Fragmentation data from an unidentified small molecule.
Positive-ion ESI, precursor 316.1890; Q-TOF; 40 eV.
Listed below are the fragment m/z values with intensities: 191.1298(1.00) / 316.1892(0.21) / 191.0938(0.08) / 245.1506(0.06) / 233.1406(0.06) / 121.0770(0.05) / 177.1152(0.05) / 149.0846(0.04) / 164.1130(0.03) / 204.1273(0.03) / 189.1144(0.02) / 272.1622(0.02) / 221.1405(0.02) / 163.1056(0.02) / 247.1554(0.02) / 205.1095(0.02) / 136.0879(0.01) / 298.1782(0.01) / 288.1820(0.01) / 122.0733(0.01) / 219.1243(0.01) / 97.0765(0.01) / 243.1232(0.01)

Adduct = [M+H]+
Fragments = 233.1406 C12H17N4O+; 191.1298 C10H15N4+; 191.0938 C9H11N4O+
Formula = C15H21N7O
Rdbe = 9
Smiles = Cc1n[nH]c(C2CN(c3cc(N4CCCC4)ncn3)CCO2)n1
